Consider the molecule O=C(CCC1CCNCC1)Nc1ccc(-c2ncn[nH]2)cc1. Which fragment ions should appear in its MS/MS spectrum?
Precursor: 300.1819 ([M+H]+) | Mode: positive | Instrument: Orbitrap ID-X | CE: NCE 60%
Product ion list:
56.049:38 82.065:29 95.085:20 96.080:22 122.096:75 134.071:31 159.066:31 161.082:100
